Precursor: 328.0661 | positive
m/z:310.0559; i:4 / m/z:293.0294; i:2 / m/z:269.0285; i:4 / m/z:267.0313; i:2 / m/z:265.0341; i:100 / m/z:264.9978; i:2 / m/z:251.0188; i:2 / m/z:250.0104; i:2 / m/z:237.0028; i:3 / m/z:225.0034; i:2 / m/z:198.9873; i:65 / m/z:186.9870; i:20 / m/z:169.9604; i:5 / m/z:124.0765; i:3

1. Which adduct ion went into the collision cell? [M+H]+
2. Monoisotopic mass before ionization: 327.0582
3. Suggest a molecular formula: C13H18BrN3O2
4. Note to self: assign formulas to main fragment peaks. 310.0559 C13H17BrN3O+, 265.0341 C12H14BrN2+, 198.9873 C7H8BrN2+, 186.9870 C6H8BrN2+, 169.9604 C6H5BrN+
5. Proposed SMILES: Cc1ccnc(N2CCCC(O)(CC(N)=O)C2)c1Br
6. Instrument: Bruker timsTOF Pro 2
7. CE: 40 eV
8. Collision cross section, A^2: 160.4
